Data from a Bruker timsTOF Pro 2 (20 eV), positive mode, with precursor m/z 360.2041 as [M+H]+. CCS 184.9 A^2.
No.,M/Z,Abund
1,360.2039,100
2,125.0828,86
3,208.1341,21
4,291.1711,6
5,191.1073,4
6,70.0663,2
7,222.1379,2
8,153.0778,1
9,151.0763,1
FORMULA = C18H25N5O3
PRECURSOR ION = C18H26N5O3+
FRAGMENTS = 291.1711 C16H23N2O3+; 208.1341 C12H18NO2+; 191.1073 C12H15O2+; 125.0828 C5H9N4+
SMILES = COc1ccc(C2CCCN2C(=O)CN(C)Cc2nnc[nH]2)c(OC)c1
